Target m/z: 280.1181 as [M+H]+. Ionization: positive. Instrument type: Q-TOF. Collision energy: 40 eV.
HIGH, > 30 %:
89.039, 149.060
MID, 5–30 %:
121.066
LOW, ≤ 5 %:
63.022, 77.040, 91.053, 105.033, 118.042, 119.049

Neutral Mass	279.1107
Precursor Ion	C14H18NO5+
Formula	C14H17NO5
Rdbe	7
Groups	carboxylic acid; amide; methoxy; benzene ring; morpholine
Smiles	C(=O)(O)C1COCCN1C(=O)c1ccc(COC)cc1
